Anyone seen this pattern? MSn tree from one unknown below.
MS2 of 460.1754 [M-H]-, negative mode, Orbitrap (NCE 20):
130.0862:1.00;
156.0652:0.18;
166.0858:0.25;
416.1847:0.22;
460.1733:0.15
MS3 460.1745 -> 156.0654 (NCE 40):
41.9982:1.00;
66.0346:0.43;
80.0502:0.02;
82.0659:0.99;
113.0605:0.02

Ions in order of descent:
C27H26NO6- -(C20H16O3)-> C7H10NO3-
1. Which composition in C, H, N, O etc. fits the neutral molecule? C27H27NO6
2. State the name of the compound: EiM07-29288
3. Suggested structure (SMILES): Cc1oc2cc3oc(=O)c(CC(=O)NC(CC(C)C)C(=O)O)c(C)c3cc2c1-c1ccccc1
